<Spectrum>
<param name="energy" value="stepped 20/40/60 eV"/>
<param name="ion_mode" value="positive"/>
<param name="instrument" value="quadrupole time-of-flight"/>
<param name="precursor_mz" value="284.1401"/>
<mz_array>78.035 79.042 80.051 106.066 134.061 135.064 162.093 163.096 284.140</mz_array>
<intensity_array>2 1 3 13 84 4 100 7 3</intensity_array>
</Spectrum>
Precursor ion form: [M+H]+. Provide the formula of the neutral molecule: C16H17N3O2. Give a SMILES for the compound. C1CCOC(c2ccncc2)C1NC(=O)c1ccccn1.
